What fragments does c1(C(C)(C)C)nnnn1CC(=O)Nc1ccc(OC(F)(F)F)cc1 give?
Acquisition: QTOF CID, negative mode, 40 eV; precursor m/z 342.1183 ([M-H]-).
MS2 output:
125.083/1.00; 99.082/0.66; 84.991/0.56; 97.077/0.20; 139.098/0.09; 257.044/0.09; 176.032/0.08; 260.091/0.04; 200.033/0.02
CCS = 182.6
